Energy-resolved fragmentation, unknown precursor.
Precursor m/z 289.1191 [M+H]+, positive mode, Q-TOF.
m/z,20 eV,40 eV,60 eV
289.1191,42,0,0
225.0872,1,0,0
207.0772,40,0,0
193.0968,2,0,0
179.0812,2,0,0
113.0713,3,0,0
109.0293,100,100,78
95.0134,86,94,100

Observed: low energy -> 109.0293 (C6H5O2+) base peak; high energy -> 95.0134 (C5H3O2+) base peak.
Q: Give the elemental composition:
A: C15H16N2O4
Q: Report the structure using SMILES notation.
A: C(=O)(c1ccc(C)o1)N1CCN(C(=O)c2ccoc2)CC1
